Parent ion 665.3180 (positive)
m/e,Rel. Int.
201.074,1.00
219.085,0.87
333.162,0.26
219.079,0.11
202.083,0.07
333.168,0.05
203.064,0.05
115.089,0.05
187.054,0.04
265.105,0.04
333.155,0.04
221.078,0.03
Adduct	[2M+H]+
Formula	C18H24N2O2S
Fragments	219.085 C13H15OS+, 203.064 C11H11N2S+, 201.074 C13H13S+
Rdbe	8
Smiles	Cc1ccc(SC2CCCC2)c(C(=O)N2CCNC(=O)CC2)c1
Instrument	Bruker timsTOF Pro 2
Collision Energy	40 eV
Ccs	259.3
